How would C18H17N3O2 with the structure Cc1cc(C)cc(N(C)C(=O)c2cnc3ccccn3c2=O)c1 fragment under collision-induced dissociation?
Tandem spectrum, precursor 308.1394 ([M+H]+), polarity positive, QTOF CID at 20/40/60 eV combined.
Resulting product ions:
78.0346 [35] 105.0452 [15] 134.0981 [2] [C9H12N+] 162.0920 [2] [C10H12NO+] 173.0353 [100] [C9H5N2O2+] 204.1018 [3] 308.1396 [14] [C18H18N3O2+]
Ion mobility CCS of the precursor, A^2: 171.2
